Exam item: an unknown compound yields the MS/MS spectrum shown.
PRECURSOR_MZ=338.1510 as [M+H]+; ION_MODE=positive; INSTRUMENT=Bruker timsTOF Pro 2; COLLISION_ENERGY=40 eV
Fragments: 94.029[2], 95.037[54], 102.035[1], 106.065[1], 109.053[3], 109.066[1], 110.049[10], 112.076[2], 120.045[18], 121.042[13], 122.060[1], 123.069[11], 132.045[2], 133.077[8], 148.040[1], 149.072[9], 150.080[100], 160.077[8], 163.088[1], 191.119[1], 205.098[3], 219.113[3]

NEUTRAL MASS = 337.1426
FORMULA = C19H19N3O3
GROUPS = amide; nitrile; benzene ring; pyridine
SMILES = CC1CN(C(=O)C(C)(C)Oc2ccc(C#N)cc2)c2cccnc2O1
